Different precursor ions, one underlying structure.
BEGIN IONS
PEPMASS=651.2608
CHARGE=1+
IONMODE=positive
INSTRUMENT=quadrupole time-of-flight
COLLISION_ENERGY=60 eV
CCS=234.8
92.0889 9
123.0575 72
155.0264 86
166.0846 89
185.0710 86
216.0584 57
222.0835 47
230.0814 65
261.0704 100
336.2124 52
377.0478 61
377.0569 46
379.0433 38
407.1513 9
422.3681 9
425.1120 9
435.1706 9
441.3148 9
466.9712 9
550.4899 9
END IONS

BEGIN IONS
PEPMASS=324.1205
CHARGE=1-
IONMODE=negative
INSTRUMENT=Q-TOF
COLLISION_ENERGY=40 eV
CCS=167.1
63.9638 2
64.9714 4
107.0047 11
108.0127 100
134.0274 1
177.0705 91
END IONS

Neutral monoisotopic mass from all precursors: 325.1268 from 651.2608 as [2M+H]+; 325.1278 from 324.1205 as [M-H]-.
What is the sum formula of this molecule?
C12H21F2N3O3S
Fragmentation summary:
from the [2M+H]+ precursor, 261.0704 C10H14FN2O3S+
2D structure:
CCNS(=O)(=O)C1CCN(C(=O)NCC2(C(F)F)CC2)C1
Proper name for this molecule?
N-{[1-(difluoromethyl)cyclopropyl]methyl}-3-(ethylsulfamoyl)pyrrolidine-1-carboxamide
